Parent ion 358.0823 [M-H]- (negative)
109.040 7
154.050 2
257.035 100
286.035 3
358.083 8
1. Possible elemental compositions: C15H13F4N3O3 (+0.8 ppm), C9H19Cl2F4N5O (-2.0 ppm), C14H21Cl2F2NO3 (+8.1 ppm), C18H18FN3S2 (-8.5 ppm); 108 CHNOPSFCl formulas within 10 ppm
2. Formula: C15H13F4N3O3
3. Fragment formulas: 257.035 C11H5F4N2O-; 109.040 C5H5N2O-
4. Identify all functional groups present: amide, alcohol, benzene ring, pyrrolidine, trifluoromethyl, aryl fluoride
5. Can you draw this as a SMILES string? CC(=O)N1CC(O)CC1c1nc(-c2cc(F)ccc2C(F)(F)F)no1
6. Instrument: Bruker timsTOF Pro 2
7. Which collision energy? 20/40/60 eV combined
8. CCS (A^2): 178.4
